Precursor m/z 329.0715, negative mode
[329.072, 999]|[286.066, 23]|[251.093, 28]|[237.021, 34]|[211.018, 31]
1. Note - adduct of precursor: [M-H]-
2. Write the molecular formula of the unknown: C15H14N4O3S
3. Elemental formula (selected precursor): C15H13N4O3S-
4. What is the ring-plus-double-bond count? 11
5. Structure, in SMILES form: CS(=O)(=O)Nc1ccc(-c2nc(Cc3cccnc3)no2)cc1
6. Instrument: Orbitrap ID-X
7. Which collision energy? 20% (normalized)
